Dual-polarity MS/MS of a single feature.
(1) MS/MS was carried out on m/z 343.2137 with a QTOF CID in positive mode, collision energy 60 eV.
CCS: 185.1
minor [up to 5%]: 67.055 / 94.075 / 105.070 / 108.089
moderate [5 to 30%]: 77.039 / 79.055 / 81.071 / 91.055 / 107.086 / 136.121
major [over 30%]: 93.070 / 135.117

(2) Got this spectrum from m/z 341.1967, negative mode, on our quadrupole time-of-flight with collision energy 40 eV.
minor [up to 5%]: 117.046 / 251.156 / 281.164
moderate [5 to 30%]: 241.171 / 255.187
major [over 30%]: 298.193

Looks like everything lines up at 342.2064 from 343.2137 as [M+H]+, 342.2040 from 341.1967 as [M-H]- neutral.
formula	C19H26N4O2
fragments	from the [M+H]+ precursor, 135.117 C10H15+, 107.086 C8H11+, 93.070 C7H9+, 79.055 C6H7+, 77.039 C6H5+
smiles	NC(=O)NC(=O)CNc1ccccc1NC12CC3CC(CC(C3)C1)C2
